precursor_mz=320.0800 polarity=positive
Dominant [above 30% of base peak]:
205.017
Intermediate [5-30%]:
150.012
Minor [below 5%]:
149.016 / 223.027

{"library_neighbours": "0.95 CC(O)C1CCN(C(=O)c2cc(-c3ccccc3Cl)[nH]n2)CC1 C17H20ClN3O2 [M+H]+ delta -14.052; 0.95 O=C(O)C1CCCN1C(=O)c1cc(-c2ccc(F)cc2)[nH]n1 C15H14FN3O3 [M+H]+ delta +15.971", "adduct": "[M+H]+", "neutral_mass": "319.0724", "formula": "C15H14ClN3O3", "fragments": "205.017 C10H6ClN2O+", "smiles": "O=C(O)C1CCCN1C(=O)c1cc(-c2ccccc2Cl)[nH]n1", "instrument": "Bruker timsTOF Pro 2", "collision_energy": "40 eV", "ccs": "171.6"}
